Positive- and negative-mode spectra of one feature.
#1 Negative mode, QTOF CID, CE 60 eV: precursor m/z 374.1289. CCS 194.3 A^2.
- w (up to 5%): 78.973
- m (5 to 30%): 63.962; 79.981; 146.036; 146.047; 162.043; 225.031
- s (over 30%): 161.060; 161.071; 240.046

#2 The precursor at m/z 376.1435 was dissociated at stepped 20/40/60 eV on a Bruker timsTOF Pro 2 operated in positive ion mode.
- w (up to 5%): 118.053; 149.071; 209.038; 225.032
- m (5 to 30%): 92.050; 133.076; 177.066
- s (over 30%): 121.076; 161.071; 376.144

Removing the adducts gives 375.1362 from 374.1289 as [M-H]-, 375.1362 from 376.1435 as [M+H]+.
1. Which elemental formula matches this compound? C17H21N5O3S
2. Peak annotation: from the [M+H]+ precursor, 161.071 C9H9N2O+, 149.071 C8H9N2O+, 133.076 C8H9N2+, 121.076 C7H9N2+, 92.050 C6H6N+
3. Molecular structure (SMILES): Cn1c(=O)n(C)c2cc(S(=O)(=O)NCC3CCn4ccnc4C3)ccc21
